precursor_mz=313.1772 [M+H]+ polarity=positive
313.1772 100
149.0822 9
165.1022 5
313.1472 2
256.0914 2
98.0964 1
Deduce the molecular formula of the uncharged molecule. C16H20N6O. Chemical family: Organoheterocyclic compounds > Piperidines > N-acylpiperidines. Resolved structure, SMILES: CC1CCN(C(=O)CC#N)CC1N(C)c1ncnc2[nH]ccc12. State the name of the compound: Tofacitinib. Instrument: Orbitrap ID-X. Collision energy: 20% (normalized).
